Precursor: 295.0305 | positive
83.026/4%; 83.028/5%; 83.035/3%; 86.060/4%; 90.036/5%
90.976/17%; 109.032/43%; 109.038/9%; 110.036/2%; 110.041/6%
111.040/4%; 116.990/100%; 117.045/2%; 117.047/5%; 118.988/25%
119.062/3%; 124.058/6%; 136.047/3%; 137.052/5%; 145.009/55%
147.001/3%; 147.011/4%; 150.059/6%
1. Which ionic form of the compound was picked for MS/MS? [M+H]+
2. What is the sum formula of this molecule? C10H12ClFN2O3S
3. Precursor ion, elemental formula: C10H13ClFN2O3S+
4. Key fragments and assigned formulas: 110.041 C6H5FN+, 86.060 C4H8NO+
5. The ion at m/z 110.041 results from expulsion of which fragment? C4H8ClNO3S
6. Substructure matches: aniline nitrogen; sulfonamide; benzene ring; morpholine; aryl fluoride; aryl chloride
7. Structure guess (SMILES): O=S(=O)(Nc1ccc(F)c(Cl)c1)N1CCOCC1
8. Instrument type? Bruker timsTOF Pro 2
9. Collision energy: 60 eV
10. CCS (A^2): 158.1
